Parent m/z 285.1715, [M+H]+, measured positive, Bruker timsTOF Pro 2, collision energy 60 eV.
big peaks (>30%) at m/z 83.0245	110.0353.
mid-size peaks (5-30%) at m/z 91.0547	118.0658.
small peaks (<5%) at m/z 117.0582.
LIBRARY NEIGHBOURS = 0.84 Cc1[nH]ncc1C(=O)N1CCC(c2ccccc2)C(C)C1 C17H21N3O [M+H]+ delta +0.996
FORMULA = C16H20N4O
FRAGMENTS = 118.0658 C8H8N+, 117.0582 C8H7N+, 110.0353 C4H4N3O+, 91.0547 C7H7+
GROUPS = amide; benzene ring
SMILES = Cn1ncc(C(=O)N2CC(C(C)(C)C)c3ccccc32)n1
